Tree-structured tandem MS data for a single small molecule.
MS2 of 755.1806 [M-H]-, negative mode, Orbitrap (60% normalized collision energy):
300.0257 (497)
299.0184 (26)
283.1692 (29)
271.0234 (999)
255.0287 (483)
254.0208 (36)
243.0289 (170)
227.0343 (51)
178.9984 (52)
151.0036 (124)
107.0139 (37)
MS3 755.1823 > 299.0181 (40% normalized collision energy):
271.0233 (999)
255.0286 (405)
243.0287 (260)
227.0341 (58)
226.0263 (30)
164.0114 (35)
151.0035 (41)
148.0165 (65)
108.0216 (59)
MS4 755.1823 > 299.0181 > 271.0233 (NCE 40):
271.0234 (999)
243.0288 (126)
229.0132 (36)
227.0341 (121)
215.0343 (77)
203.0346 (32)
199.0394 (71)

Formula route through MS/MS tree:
C36H35O18- -(C21H28O11)-> C15H7O7- -(CO)-> C14H7O6-
Q: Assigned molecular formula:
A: C36H36O18
Q: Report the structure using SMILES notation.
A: CC1OC(OCC2OC(Oc3c(-c4ccc(O)c(O)c4)oc4cc(O)cc(O)c4c3=O)C(O)C(O)C2OC(=O)C=Cc2ccc(O)cc2)C(O)C(O)C1O
Q: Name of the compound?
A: Variabiloside E
